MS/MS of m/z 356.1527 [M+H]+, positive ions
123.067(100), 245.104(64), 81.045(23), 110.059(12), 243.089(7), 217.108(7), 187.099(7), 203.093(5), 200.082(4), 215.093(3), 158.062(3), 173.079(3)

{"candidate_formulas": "C18H18FN5O2 (+2.7 ppm), C21H17N5O (+6.0 ppm), C11H23F2N7S2 (+8.4 ppm); 57 CHNOPSFCl formulas within 10 ppm", "formula": "C18H18FN5O2", "fragments": "245.104 C12H13N4O2+, 243.089 C12H11N4O2+, 217.108 C11H13N4O+, 203.093 C10H11N4O+, 110.059 C6H8NO+", "smiles": "COc1cc(Cc2cnc(N)nc2N)ccc1OCc1ccc(F)nc1", "instrument": "Bruker timsTOF Pro 2", "collision_energy": "60 eV", "ccs": "175.1"}
